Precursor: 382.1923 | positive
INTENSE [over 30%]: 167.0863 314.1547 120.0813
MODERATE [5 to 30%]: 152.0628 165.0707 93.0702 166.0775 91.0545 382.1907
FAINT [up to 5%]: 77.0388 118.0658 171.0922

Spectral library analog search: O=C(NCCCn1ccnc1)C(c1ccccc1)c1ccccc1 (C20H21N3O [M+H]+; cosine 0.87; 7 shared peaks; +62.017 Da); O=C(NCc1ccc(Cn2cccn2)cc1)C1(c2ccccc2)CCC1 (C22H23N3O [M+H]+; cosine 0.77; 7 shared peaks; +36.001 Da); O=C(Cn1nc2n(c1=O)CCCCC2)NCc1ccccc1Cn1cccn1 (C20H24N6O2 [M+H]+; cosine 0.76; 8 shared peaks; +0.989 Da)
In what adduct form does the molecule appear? [M+H]+
Neutral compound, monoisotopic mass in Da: 381.1841
Which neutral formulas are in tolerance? C22H24FN3O2 (-0.6 ppm), C25H23N3O (+2.4 ppm), C16H30Cl2FN5 (-3.2 ppm); 60 CHNOPSFCl formulas within 10 ppm
Candidate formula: C25H23N3O
What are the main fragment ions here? 314.1547 C22H20NO+; 167.0863 C13H11+; 120.0813 C8H10N+
Total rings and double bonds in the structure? 16
Give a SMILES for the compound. O=C(NCc1ccc(Cn2cccn2)cc1)C(c1ccccc1)c1ccccc1
Which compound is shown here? 2,2-diphenyl-N-({4-[(1H-pyrazol-1-yl)methyl]phenyl}methyl)acetamide
Which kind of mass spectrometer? Bruker timsTOF Pro 2
Energy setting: 20/40/60 eV combined
Collision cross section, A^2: 189.6
